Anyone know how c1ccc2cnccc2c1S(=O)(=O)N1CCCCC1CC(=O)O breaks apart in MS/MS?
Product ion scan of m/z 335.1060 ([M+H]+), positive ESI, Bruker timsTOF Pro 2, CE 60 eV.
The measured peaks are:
{[129.0576,100%] / [146.0605,21%] / [128.0500,11%] / [102.0469,10%] / [118.0656,9%] / [117.0578,6%] / [103.0520,6%] / [82.0658,4%] / [84.0815,3%] / [77.0391,3%] / [124.0759,3%] / [91.0550,2%]}
